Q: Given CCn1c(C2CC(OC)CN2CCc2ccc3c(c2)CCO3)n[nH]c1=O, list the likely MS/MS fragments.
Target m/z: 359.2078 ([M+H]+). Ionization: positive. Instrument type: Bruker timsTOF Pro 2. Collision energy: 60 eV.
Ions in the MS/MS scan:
above 30% of base peak: 147.0809 [C10H11O+] | 5-30%: 91.0548 [C7H7+], 107.0496 [C7H7O+], 117.0704 [C9H9+], 119.0860 [C9H11+], 127.0546 [C10H7+], 128.0624 [C10H8+], 129.0700 [C10H9+], 132.0574 [C7H6N3+] | below 5%: 77.0392 [C6H5+], 79.0549 [C6H7+], 103.0548 [C8H7+]
Ion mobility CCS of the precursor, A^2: 182.8
